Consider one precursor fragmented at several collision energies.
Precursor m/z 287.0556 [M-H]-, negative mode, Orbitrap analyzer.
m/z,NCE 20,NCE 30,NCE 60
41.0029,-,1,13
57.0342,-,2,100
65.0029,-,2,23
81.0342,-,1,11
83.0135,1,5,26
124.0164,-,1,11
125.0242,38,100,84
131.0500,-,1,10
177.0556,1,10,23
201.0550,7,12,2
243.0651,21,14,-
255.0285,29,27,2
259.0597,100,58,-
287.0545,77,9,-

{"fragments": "259.0597 C14H11O5-, 243.0651 C14H11O4-, 131.0500 C9H7O-, 125.0242 C6H5O3-, 124.0164 C6H4O3-, 81.0342 C5H5O-, 41.0029 C2HO-", "formula": "C15H12O6", "class": "Auronols", "smiles": "O=C1c2c(O)cc(O)cc2OC1(O)Cc1ccc(O)cc1", "name": "Maesopsin"}
